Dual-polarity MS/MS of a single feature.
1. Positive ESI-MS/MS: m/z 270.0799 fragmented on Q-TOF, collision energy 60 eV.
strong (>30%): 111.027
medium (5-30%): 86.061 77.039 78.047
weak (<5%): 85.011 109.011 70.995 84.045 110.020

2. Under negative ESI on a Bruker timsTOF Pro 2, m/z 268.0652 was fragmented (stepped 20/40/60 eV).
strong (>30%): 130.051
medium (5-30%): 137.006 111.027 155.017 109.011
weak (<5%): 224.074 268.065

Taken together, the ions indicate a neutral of 269.0726 from 270.0799 as [M+H]+, 269.0725 from 268.0652 as [M-H]-.
1. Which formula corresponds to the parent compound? C12H15NO4S
2. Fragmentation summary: from the [M+H]+ precursor, 111.027 C6H7S+; 86.061 C4H8NO+
3. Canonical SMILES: Cc1ccc(CC(=O)N2CCOCC2C(=O)O)s1
4. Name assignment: 4-[2-(5-methylthiophen-2-yl)acetyl]morpholine-3-carboxylic acid
